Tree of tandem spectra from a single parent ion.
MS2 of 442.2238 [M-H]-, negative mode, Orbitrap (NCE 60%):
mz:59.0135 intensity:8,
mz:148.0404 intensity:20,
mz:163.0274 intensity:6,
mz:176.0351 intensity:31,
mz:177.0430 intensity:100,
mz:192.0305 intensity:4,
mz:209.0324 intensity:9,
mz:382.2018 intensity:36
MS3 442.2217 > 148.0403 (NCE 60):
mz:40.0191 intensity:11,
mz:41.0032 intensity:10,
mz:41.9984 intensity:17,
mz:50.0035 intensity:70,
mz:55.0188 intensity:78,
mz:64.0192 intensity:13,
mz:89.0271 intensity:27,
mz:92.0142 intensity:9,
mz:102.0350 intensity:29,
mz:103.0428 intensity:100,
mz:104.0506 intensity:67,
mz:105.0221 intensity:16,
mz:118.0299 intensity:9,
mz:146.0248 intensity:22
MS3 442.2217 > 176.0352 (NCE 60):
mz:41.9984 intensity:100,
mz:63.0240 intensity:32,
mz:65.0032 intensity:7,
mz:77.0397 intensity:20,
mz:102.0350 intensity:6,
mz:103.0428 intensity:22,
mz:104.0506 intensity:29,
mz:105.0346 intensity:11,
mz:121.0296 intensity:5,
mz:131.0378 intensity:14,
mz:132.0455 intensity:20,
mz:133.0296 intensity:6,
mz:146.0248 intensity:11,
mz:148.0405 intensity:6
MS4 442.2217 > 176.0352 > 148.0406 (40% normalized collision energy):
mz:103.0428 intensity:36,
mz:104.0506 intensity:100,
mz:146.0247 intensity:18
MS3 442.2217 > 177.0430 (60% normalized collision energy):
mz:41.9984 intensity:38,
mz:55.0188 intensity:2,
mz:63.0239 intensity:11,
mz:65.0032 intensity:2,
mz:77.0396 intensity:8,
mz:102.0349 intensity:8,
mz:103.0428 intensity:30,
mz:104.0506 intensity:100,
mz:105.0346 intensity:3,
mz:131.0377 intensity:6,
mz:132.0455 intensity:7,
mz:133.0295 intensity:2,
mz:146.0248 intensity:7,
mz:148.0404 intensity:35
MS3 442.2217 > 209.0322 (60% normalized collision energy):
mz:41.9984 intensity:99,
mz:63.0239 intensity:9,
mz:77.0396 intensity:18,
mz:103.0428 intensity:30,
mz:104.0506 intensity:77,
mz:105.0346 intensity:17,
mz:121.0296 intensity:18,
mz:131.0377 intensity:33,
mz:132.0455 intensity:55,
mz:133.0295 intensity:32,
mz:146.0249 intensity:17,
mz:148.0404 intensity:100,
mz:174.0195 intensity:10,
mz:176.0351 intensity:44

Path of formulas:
C25H32NO6- -(C17H26O4)-> C8H6NO2-
C25H32NO6- -(C16H26O3)-> C9H6NO3- -(CO)-> C8H6NO2-
C25H32NO6- -(C16H25O3)-> C9H7NO3-
Which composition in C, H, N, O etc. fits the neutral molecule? C25H33NO6. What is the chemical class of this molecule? Isoindoles. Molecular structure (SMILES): C12(Cc3c(O)cc4c(c3O1)CNC4=O)C(C)CCC1C(C)(C)C(OC(C)=O)C(O)CC12C. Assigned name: Chartarlactam K. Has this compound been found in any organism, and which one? Stachybotrys chartarum.
